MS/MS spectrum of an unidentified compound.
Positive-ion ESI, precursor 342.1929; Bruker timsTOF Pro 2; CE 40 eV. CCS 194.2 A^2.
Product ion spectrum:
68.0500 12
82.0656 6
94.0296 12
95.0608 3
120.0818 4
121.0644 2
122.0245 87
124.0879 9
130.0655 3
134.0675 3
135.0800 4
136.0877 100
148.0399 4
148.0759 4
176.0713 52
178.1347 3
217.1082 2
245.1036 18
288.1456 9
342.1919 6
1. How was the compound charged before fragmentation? [M+H]+
2. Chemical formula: C18H23N5O2
3. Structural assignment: CN(Cc1nnc(C2CC2)n1C)C(=O)c1ccnc(OC2CCC2)c1
4. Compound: 2-cyclobutoxy-N-[(5-cyclopropyl-4-methyl-4H-1,2,4-triazol-3-yl)methyl]-N-methylpyridine-4-carboxamide
